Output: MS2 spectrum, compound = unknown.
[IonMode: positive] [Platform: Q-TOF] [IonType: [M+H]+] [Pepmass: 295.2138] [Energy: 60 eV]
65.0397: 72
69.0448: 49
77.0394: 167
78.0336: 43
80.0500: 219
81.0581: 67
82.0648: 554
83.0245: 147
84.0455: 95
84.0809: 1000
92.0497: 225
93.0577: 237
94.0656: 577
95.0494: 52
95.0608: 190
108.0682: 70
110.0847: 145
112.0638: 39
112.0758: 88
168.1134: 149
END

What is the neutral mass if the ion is [M+H]+? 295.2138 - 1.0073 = 294.2065 Da.
Within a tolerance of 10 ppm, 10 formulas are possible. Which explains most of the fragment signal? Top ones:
C8H26N10S +0.9 ppm, 45%
C15H26N4O2 +3.2 ppm, 100%
C8H23FN10O +8.5 ppm, 58%
C10H24F2N8 -9.1 ppm, 53%
C15H26N4O2 (+3.2 ppm, RDBE 5) gives the best fit to the product ions.
Fragment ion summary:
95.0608 C5H7N2+, loss of C10H20N2O2
94.0656 C6H8N+, loss of C9H19N3O2
93.0577 C6H7N+, loss of C9H20N3O2
92.0497 C6H6N+, loss of C9H21N3O2
84.0809 C5H10N+, loss of C10H17N3O2; tetrahydropyridinium (piperidine type)
82.0648 C5H8N+, loss of C10H19N3O2
80.0500 C5H6N+, loss of C10H21N3O2
Fragment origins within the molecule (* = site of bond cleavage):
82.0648 *C1CCN(*)CC1
80.0500 *C1CCN(*)CC1
Structure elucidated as CCC(CC)CNC(=O)N1CCC(c2nc(C)no2)CC1; its formula is C15H26N4O2.
